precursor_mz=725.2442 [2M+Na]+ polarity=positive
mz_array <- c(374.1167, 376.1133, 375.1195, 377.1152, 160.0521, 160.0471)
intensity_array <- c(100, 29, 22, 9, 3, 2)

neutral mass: 351.1262
formula: C16H19ClFN5O
precursor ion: C32H38Cl2F2N10NaO2+
smiles: Cc1cc(CNC(=O)N2CCN(c3ccc(F)cc3Cl)CC2)n[nH]1
instrument: Bruker timsTOF Pro 2
collision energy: 20/40/60 eV combined
ccs: 267.7
